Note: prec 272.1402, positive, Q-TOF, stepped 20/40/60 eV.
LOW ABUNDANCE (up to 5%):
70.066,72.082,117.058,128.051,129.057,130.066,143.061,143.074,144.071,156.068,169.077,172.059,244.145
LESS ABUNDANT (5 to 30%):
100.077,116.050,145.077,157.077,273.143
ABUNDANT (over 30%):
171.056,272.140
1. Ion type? [M+H]+
2. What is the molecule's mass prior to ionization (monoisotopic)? 271.1321
3. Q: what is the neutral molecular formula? C15H17N3O2
4. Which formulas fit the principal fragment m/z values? 171.056 C10H7N2O+; 145.077 C9H9N2+; 100.077 C5H10NO+
5. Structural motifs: amide, tertiary amine, benzene ring, pyridine, morpholine
6. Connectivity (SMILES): CN1CCOC(C(=O)Nc2cccc3cnccc23)C1
7. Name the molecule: N-(isoquinolin-5-yl)-4-methylmorpholine-2-carboxamide
